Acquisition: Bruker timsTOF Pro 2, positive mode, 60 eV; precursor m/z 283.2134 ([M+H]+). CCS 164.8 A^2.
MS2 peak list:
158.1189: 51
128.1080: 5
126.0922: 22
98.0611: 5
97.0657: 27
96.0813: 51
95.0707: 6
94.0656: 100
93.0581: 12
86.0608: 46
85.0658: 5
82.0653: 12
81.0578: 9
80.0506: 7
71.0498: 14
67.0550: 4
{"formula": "C14H26N4O2", "smiles": "CCCn1c(C)nnc1CN1CC(OC)CC1COC"}
